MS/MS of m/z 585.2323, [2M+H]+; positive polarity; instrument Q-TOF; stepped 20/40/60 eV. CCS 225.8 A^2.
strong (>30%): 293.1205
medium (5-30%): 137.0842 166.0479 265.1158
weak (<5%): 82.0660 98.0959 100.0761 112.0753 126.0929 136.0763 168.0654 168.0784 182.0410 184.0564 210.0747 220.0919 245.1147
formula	C14H14F2N4O
fragments	293.1205 C14H15F2N4O+, 82.0660 C5H8N+
smiles	O=C1CCCCN1Cc1cn(-c2cccc(F)c2F)nn1
